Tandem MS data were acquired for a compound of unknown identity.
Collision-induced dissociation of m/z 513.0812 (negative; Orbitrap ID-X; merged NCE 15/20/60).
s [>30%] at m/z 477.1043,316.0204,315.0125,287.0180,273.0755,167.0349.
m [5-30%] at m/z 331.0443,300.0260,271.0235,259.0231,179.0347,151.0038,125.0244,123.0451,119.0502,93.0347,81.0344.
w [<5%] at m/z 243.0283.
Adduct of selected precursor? [M+Cl]-. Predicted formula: C22H22O12. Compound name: Mearnsitrin. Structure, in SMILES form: COc1c(O)cc(-c2oc3cc(O)cc(O)c3c(=O)c2OC2OC(C)C(O)C(O)C2O)cc1O.
